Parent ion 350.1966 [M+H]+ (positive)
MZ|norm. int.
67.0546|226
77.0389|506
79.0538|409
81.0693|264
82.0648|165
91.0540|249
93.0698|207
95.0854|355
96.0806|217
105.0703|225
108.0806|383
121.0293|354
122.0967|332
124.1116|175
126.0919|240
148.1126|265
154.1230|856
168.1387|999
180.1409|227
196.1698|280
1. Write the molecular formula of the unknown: C19H27NO5
2. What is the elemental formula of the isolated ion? C19H28NO5+
3. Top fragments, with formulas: 168.1387 C10H18NO+, 154.1230 C9H16NO+, 122.0967 C8H12N+, 121.0293 C7H5O2+, 108.0806 C7H10N+, 95.0854 C7H11+, 79.0538 C6H7+, 77.0389 C6H5+
4. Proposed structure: CC1CC2(CCOCC2)CN1CC(O)COc1ccc(C(=O)O)cc1
5. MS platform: Bruker timsTOF Pro 2
6. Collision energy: 60 eV
7. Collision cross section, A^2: 187.9
